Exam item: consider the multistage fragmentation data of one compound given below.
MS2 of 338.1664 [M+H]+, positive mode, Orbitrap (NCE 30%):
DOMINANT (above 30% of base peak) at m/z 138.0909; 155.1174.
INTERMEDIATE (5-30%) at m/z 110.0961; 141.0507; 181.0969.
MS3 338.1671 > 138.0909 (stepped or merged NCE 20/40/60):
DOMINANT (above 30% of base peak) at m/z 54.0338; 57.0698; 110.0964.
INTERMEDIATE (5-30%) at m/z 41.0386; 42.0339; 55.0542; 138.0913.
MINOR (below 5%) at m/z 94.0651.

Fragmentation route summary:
C17H22F2N3O2+ -(C9H10F2N2O)-> C8H12NO+
Formula: C17H21F2N3O2
Name: 3-[(4-tert-butyl-1,3-oxazol-2-yl)methyl]-1-[1-(2,3-difluorophenyl)ethyl]urea
Smiles: CC(NC(=O)NCc1nc(C(C)(C)C)co1)c1cccc(F)c1F
